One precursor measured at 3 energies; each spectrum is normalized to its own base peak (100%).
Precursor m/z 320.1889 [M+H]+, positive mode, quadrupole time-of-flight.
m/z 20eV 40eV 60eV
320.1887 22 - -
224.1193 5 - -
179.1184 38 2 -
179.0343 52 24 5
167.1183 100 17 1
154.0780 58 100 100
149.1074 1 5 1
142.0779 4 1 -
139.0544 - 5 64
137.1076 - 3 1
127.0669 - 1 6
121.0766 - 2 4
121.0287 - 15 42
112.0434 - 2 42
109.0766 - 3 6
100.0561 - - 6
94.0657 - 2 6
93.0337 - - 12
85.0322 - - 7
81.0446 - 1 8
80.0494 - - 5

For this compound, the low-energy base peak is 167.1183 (C9H15N2O+) and the high-energy base peak is 154.0780 (C7H9FN3+).
FORMULA	C16H22FN5O
SMILES	n1(CC)cc(C2OCCC2CNc2ncnc(CC)c2F)cn1
